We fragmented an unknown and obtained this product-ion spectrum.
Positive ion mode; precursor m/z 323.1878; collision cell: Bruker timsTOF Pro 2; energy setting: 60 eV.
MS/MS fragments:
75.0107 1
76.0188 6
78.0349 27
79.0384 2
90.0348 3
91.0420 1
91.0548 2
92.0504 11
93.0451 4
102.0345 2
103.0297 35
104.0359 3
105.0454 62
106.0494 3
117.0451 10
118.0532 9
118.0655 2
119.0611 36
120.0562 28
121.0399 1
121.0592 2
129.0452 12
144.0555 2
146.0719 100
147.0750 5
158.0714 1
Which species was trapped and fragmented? [M+H]+. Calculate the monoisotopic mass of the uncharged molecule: 322.1794. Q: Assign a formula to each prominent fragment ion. 146.0719 C8H8N3+; 120.0562 C6H6N3+; 119.0611 C7H7N2+; 105.0454 C6H5N2+; 103.0297 C6H3N2+. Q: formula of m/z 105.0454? C6H5N2+. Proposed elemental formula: C19H22N4O. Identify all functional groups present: tertiary amine, aniline nitrogen, nitrile, benzene ring, pyridine, morpholine. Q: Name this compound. 2-[methyl({[(2S,3S)-4-methyl-3-phenylmorpholin-2-yl]methyl})amino]pyridine-3-carbonitrile. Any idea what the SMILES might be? CN(CC1OCCN(C)C1c1ccccc1)c1ncccc1C#N.
